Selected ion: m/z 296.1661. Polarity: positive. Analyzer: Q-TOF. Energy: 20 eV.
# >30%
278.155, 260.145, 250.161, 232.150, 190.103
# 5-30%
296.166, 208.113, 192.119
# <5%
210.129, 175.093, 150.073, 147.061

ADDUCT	[M+H]+
PRECURSOR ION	C16H23FNO3+
NEUTRAL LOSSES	H2O (water) to 278.155; H4O2 (two waters) to 260.145
FORMULA	C16H22FNO3
GROUPS	amide; alcohol; benzene ring; piperidine; aryl fluoride
SMILES	C1(O)(Cc2cccc(F)c2)CCN(C(=O)C(C)(C)O)CC1
